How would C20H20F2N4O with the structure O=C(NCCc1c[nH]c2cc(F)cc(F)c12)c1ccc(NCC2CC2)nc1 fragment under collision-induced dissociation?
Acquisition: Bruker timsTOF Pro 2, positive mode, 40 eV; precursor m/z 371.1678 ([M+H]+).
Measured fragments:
High [> 30 %]	121.0400 [C6H5N2O+] 180.0625 [C10H8F2N+]
Mid [5–30 %]	175.0870 [C10H11N2O+] 133.0400 [C7H5N2O+] 148.0999 [C9H12N2+] 204.1137 [C11H14N3O+] 371.1673 [C20H21F2N4O+] 162.0668 [C8H8N3O+] 150.0667 [C7H8N3O+]
Low [≤ 5 %]	93.0448 [C5H5N2+] 138.0665 [C6H8N3O+] 192.1136 [C10H14N3O+] 329.1187 179.0549 [C10H7F2N+] 317.1206 [C16H15F2N4O+] 177.1012 [C10H13N2O+]
Collision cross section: 185.0
